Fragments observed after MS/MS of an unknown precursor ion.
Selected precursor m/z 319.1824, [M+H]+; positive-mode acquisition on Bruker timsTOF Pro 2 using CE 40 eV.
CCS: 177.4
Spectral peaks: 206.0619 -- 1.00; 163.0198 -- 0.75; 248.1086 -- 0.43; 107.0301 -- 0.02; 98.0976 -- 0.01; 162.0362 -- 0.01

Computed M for [M+H]+: 319.1824 - 1.0073 = 318.1751
Elemental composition C18H23FN2O2 (+2.4 ppm, RDBE 8), picked from 25 formulas within 10 ppm.
MS2 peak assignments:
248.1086 C14H15FNO2+, loss of pyrrolidine (C4H9N)
206.0619 C11H9FNO2+, loss of C7H15N
163.0198 C9H4FO2+, loss of C9H20N2
Result: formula C18H23FN2O2, SMILES c1c(C(=O)N(CCC)CCN2CCCC2)oc2c(F)cccc12
